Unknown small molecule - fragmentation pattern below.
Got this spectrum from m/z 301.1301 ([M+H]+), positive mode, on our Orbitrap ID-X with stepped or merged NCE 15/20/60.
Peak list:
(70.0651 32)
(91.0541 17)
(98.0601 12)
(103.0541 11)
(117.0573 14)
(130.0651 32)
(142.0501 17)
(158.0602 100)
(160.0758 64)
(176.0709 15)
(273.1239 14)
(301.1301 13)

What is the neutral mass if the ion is [M+H]+? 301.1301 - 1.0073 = 300.1228 Da.
Considering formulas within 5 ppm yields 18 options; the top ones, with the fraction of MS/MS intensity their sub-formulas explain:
C8H22ClN6O2P -0.7 ppm, 86%
C7H18ClFN8O2 +1.0 ppm, 90%
C12H17FN4O4 -1.9 ppm, 69%
C15H16N4O3 +1.9 ppm, 100%
C13H21N2O4P -3.6 ppm, 69%
Alternative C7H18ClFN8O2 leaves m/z 142.0501 unexplained; C15H16N4O3 annotates it as C6H8NO3+.
C15H16N4O3 accounts for the largest share of fragment intensity and is selected (+1.9 ppm, RDBE 10).
Annotated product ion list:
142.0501 C6H8NO3+, loss of C9H9N3
98.0601 C5H8NO+, loss of C10H9N3O2
91.0541 C7H7+, loss of C8H10N4O3
70.0651 C4H8N+, loss of C11H9N3O3; pyrrolinium (proline/pyrrolidine immonium)
Bond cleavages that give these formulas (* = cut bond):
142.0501 *C(=O)N1CCC(C(=O)O)C1
91.0541 *c1cccc(C)c1
70.0651 *C1CCN(*)C1
Annotation: Cc1cccc(-n2cc(C(=O)N3CCC(C(=O)O)C3)nn2)c1, C15H16N4O3
